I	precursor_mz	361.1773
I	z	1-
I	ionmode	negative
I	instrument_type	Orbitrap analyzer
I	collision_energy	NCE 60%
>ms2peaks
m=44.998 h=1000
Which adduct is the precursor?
[M+HCOO]-
Formula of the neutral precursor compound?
C18H24N2O3
